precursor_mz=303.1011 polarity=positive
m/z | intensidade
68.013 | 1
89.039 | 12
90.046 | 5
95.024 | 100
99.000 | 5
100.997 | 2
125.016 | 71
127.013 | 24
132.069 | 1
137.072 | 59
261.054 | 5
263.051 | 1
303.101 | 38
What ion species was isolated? [M+H]+. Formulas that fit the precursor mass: C18H16F2S (-0.8 ppm), C15H15ClN4O (+1.3 ppm), C15H14F4O2 (+2.8 ppm); 57 CHNOPSFCl formulas within 10 ppm. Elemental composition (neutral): C15H15ClN4O. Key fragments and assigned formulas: 125.016 C7H6Cl+; 90.046 C7H6+; 89.039 C7H5+. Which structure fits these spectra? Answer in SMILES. CC(C)n1cc(-c2nc(Cc3ccccc3Cl)no2)cn1. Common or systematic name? 3-[(2-chlorophenyl)methyl]-5-[1-(propan-2-yl)-1H-pyrazol-4-yl]-1,2,4-oxadiazole. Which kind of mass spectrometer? Bruker timsTOF Pro 2. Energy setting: stepped 20/40/60 eV. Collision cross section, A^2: 170.2.
